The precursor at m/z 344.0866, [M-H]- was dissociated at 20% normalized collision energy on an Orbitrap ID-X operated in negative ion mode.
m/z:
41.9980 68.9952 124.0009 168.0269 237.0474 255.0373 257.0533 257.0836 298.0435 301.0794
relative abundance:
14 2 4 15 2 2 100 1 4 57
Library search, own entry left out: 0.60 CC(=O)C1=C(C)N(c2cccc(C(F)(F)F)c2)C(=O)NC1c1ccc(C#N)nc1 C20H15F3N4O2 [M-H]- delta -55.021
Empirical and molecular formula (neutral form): C14H14F3N3O4
What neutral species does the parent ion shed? CHNO (isocyanic acid) to 301.0794; C2H6O (ethanol) to 298.0435
Which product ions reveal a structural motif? 41.9980 = cyanate
Connectivity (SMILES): CCOC(=O)NC1(C(F)(F)F)NC(=O)N(c2ccc(C)cc2)C1=O
